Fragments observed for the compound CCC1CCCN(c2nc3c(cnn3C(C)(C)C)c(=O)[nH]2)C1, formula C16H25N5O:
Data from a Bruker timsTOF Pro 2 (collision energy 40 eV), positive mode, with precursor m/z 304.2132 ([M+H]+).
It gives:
110.035/3
135.031/8 "C5H3N4O+"
139.124/2
152.057/5
164.058/8 "C6H6N5O+"
205.146/6
246.136/2 "C12H16N5O+"
248.151/100 "C12H18N5O+"
Collision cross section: 176.2
